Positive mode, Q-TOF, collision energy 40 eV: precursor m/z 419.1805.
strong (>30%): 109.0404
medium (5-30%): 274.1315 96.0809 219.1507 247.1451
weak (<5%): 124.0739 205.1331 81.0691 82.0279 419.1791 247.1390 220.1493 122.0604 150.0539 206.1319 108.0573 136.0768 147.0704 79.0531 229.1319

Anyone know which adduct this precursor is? [M+Na]+
Write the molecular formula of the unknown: C20H24N6O3
What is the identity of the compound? 3-{2-[5-(1-methyl-1H-pyrazol-4-yl)-1,2,4-oxadiazol-3-yl]azepane-1-carbonyl}-4,5,6,7-tetrahydro-1,2-benzoxazole
Canonical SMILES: Cn1cc(-c2nc(C3CCCCCN3C(=O)c3noc4c3CCCC4)no2)cn1
